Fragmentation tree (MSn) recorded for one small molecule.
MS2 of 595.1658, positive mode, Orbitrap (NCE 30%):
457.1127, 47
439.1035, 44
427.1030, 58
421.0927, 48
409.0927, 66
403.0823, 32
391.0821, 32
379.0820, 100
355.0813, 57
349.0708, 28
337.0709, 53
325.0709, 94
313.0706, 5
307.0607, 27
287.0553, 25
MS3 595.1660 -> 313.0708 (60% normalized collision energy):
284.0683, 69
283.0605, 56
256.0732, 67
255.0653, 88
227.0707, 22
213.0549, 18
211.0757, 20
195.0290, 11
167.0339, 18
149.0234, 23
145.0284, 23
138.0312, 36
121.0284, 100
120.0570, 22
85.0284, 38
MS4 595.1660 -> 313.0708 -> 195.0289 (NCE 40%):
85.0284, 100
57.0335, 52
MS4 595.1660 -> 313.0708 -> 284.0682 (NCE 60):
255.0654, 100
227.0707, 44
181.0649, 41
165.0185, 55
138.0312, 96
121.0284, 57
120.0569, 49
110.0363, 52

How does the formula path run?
C27H31O15+ -(C10H18O9)-> C17H13O6+ -(CHO)-> C16H12O5+
{"adduct": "[M+H]+", "formula": "C27H30O15", "np_class": "Shikimates and Phenylpropanoids > Flavonoids > Flavones", "smiles": "O=c1cc(-c2ccc(O)cc2)oc2c(C3OC(CO)C(O)C(O)C3O)c(O)c(C3OC(CO)C(O)C(O)C3O)c(O)c12", "name": "Vicenin 2", "reported_from": "Passiflora incarnata, Citrus reticulata, Citrus deliciosa, Vicia faba, among others"}
